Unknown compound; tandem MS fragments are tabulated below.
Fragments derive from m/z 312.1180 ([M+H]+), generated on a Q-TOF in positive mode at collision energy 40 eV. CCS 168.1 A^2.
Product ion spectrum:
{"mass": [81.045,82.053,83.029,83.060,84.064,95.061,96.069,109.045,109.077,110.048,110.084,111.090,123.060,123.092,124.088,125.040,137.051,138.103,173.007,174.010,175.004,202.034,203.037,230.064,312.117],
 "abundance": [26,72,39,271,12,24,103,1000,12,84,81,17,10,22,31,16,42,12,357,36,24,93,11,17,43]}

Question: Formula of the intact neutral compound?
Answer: C14H18FN3O2S
Question: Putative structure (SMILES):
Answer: Cc1ccc(F)cc1S(=O)(=O)NCCCn1ccnc1C
